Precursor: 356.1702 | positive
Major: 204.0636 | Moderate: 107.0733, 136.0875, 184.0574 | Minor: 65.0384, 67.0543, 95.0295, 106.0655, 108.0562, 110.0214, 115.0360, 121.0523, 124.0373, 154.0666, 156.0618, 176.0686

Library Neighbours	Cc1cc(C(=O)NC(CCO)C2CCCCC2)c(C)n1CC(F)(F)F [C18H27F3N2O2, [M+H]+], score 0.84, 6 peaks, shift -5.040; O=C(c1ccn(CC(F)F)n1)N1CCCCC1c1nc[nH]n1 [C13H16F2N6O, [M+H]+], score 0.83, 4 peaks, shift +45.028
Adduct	[M+H]+
Formula	C16H20F3N5O
Groups	amide, trifluoromethyl
Smiles	n1nc2n(c1CCNC(=O)c1cc(C)n(CC(F)(F)F)c1C)CCC2
Instrument	Bruker timsTOF Pro 2
Collision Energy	60 eV
Ccs	184.9
